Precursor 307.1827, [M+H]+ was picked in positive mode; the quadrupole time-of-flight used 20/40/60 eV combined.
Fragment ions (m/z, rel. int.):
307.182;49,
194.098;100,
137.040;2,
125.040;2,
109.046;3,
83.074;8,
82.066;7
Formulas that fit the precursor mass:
C14H24F2N2O3 (-0.2 ppm), C17H23FN2O2 (+3.5 ppm), C17H26N2OS (-3.8 ppm); 21 CHNOPSFCl formulas within 10 ppm
Composition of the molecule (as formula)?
C17H23FN2O2
Annotate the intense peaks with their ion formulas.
194.098 C11H13FNO+; 83.074 C5H9N+; 82.066 C5H8N+
Which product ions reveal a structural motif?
109.046 = fluorobenzyl
Best-matching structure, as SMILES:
O=C(CN1CCC(Oc2cccc(F)c2)C1)N1CCCCC1
